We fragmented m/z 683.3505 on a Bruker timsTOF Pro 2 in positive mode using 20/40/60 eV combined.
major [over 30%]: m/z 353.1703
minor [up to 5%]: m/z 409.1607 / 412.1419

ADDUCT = [2M+Na]+
FORMULA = C16H22N6O2
